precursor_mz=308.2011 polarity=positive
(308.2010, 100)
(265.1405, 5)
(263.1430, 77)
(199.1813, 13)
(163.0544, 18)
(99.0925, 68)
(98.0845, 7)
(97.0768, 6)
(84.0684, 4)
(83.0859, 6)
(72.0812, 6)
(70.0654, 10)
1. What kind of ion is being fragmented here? [M+H]+
2. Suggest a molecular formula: C13H29N3O3S
3. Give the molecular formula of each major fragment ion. 263.1430 C11H23N2O3S+, 199.1813 C11H23N2O+, 99.0925 C5H11N2+, 98.0845 C5H10N2+, 70.0654 C4H8N+
4. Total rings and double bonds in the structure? 1
5. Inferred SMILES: COCC(CN1CCN(S(=O)(=O)N(C)C)CC1)C(C)C
6. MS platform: Bruker timsTOF Pro 2
7. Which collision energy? 20/40/60 eV combined
8. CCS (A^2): 172.2
